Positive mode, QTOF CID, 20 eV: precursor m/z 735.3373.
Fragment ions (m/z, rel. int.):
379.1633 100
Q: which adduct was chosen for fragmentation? [2M+Na]+. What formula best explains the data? C20H24N2O4. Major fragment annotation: 379.1633 C20H24N2NaO4+.
